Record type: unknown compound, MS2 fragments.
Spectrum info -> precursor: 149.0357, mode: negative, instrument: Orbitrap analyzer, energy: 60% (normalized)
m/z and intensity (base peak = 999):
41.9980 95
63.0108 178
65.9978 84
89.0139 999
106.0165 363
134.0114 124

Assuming [M-H]-, subtracting the adduct gives 149.0357 + 1.0073 = 150.0430 Da for the neutral.
Nothing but C7H6N2O2 fits inside 5 ppm (+0.3 ppm off, RDBE 6).
Peak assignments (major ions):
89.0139 C5HN2-, loss of C2H4O2
63.0108 C4HN-, loss of C3H4NO2
41.9980 CNO-, loss of C6H5NO; cyanate
Class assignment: Organoheterocyclic compounds / Pyridines and derivatives
Confirmed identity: 3-Pyridinecarbonitrile, 1,2-dihydro-4-methoxy-2-oxo-, C7H6N2O2, COc1cc[nH]c(=O)c1C#N
